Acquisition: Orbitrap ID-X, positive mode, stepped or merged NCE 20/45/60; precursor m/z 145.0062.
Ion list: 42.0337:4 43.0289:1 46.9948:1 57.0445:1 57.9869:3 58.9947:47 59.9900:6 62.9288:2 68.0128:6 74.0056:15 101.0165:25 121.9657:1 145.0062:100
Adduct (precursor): [M+H]+
Q: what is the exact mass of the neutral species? 143.9993
Exercise: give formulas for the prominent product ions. 101.0165 C3H5N2S+
Determine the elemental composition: C4H4N2O2S
Detected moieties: carboxylic acid
Suggested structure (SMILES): O=C(O)Cc1csnn1
